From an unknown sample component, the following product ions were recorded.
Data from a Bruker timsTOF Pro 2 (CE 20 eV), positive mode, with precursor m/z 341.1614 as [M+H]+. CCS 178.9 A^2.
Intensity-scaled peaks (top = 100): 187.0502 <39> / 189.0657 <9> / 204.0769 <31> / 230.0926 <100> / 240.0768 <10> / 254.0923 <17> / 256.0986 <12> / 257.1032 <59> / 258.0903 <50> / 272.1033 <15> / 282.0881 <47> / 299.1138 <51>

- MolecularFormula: C18H20N4O3
- Assigned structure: Cc1noc(C)c1NC(=O)c1cc(C2CC2)nc2onc(C(C)C)c12
